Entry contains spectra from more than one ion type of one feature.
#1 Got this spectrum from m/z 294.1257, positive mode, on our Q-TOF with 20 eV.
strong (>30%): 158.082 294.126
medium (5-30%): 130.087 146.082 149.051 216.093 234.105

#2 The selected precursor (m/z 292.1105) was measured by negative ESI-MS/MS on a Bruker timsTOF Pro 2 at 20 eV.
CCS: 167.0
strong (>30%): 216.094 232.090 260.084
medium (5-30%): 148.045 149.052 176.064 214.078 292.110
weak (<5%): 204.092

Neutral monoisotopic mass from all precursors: 293.1184 from 294.1257 as [M+H]+; 293.1178 from 292.1105 as [M-H]-.
{"formula": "C14H16FN3O3", "fragments": "from the [M-H]- precursor, 260.084 C13H11FN3O2-; 232.090 C12H11FN3O-; 216.094 C12H11FN3-; 149.052 C8H6FN2-; 148.045 C8H5FN2-", "smiles": "COC(=O)C1CC(O)CN1Cc1nc2c(F)cccc2[nH]1", "name": "methyl 1-[(4-fluoro-1H-1,3-benzodiazol-2-yl)methyl]-4-hydroxypyrrolidine-2-carboxylate"}
